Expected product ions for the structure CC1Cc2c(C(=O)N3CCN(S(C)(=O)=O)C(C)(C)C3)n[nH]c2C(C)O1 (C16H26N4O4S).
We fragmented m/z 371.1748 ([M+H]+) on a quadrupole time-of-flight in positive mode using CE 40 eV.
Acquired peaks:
122.0277:4 135.0559:32 161.1079:6 179.0823:100 189.1021:2 193.1012:25 233.1293:2
CCS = 186.1
